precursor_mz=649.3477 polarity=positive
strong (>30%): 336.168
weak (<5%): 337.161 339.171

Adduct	[2M+Na]+
Neutral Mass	313.1790
Formula	C18H23N3O2
Precursor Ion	C36H46N6NaO4+
Instrument	Bruker timsTOF Pro 2
Collision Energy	60 eV
Ccs	263.3
